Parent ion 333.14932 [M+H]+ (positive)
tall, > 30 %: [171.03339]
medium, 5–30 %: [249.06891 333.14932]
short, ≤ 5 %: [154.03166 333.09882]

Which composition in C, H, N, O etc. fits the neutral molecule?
C15H20N6OS
Interpreted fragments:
171.03339 C5H7N4OS+
Does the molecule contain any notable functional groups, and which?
amide, aniline nitrogen, thioether, benzene ring, piperazine
Molecular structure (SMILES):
C(Sc1nnc(C)n1N)C(=O)N1CCN(c2ccccc2)CC1
MS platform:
Orbitrap ID-X
CE:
NCE 20%
